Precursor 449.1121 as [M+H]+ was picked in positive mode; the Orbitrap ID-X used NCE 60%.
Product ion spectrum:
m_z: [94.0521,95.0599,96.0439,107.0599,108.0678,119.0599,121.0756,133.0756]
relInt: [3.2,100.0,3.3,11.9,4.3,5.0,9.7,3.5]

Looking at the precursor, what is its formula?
C20H25N4O2S3+
What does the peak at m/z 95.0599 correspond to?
C5H7N2+
What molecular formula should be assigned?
C20H24N4O2S3
Hydrogen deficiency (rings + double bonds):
11
Best-matching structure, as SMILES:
C1CN(S(=O)(=O)c2cc(-c3nc(C(C)(C)C)cs3)cs2)CCN1c1ccccn1
Which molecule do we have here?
1-{[4-(4-TERT-BUTYL-1,3-THIAZOL-2-YL)THIOPHEN-2-YL]SULFONYL}-4-(PYRIDIN-2-YL)PIPERAZINE
